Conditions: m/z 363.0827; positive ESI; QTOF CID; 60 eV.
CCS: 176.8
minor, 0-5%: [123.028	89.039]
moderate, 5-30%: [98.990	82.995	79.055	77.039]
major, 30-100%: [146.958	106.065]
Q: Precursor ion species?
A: [M+H-CH3OH]+
Q: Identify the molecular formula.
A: C18H22N2O4S2
Q: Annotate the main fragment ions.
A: 146.958 C4H3O2S2+; 106.065 C7H8N+; 82.995 C4H3S+; 79.055 C6H7+; 77.039 C6H5+
Q: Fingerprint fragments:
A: 77.039 = phenyl
Q: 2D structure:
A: COCc1ccc(NC(=O)C2CCCN(S(=O)(=O)c3cccs3)C2)cc1
